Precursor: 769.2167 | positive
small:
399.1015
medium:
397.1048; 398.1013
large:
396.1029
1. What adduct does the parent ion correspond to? [2M+Na]+
2. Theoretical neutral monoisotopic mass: 373.1130
3. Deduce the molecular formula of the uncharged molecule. C15H23N3O4S2
4. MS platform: Bruker timsTOF Pro 2
5. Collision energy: 60 eV
6. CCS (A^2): 262.3
